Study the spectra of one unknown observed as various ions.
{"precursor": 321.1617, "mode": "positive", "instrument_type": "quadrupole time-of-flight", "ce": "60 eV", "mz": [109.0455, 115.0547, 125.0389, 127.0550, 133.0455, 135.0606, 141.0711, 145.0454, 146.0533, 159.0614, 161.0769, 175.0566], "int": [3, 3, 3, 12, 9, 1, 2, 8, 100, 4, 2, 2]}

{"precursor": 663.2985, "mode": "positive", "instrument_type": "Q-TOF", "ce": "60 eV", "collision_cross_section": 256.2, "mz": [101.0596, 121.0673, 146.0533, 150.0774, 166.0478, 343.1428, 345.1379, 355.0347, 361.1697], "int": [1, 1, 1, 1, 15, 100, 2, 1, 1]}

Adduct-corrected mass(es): 320.1544 from 321.1617 as [M+H]+; 320.1546 from 663.2985 as [2M+Na]+.
1. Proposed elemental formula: C17H21FN2O3
2. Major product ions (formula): from the [M+H]+ precursor, 159.0614 C11H8F+, 146.0533 C10H7F+, 145.0454 C10H6F+, 133.0455 C9H6F+, 109.0455 C7H6F+
3. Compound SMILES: C1CN(C(=O)NCCCC(=O)OC)CC=C1c1ccc(F)cc1
